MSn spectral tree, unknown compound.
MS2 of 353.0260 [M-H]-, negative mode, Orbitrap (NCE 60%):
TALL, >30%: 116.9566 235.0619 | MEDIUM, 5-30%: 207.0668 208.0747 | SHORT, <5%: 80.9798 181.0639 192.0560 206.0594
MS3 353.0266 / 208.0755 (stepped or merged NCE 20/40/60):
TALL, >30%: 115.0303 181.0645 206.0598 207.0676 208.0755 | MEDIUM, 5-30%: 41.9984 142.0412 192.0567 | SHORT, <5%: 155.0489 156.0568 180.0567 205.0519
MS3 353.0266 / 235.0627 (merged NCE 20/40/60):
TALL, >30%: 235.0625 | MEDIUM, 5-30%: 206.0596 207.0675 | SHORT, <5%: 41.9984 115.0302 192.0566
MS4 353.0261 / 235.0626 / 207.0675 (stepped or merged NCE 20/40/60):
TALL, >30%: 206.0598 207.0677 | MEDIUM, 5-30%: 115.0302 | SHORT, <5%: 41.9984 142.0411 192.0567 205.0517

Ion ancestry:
C17H10ClN4OS-, minus C5H2ClOS gives C12H8N4-
C17H10ClN4OS-, minus C4H3ClS gives C13H7N4O-, minus CO gives C12H7N4-
1. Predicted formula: C17H11ClN4OS
2. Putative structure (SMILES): O=C(Nc1ccc(-c2nc3ccncc3[nH]2)cc1)c1cc(Cl)cs1
